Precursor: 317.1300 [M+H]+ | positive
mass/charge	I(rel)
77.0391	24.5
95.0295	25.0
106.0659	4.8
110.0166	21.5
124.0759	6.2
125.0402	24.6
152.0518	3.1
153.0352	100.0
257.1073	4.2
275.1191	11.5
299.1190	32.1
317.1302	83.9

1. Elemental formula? C17H17FN2O3
2. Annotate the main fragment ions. 299.1190 C17H16FN2O2+; 153.0352 C8H6FO2+; 125.0402 C7H6FO+; 95.0295 C6H4F+; 77.0391 C6H5+
3. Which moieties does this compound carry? amide; methoxy; benzene ring; aryl fluoride
4. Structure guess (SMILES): c1(F)c(OC)cccc1C(=O)Nc1cccc(NC(C)=O)c1C
5. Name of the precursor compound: N-(3-acetamido-2-methylphenyl)-2-fluoro-3-methoxybenzamide
6. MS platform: Bruker timsTOF Pro 2
7. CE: stepped 20/40/60 eV
8. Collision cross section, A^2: 179.9
